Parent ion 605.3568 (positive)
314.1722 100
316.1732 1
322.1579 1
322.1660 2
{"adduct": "[2M+Na]+", "formula": "C17H25NO3", "precursor_ion": "C34H50N2NaO6+", "instrument": "Bruker timsTOF Pro 2", "collision_energy": "40 eV", "ccs": "257.0"}
